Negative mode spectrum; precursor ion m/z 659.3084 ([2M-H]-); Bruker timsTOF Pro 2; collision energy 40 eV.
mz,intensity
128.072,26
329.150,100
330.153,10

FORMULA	C18H22N2O4
FRAGMENTS	329.150 C18H21N2O4-, 128.072 C6H10NO2-
SMILES	O=C1Nc2ccccc2CC1CCC(=O)N1CCCCC1C(=O)O
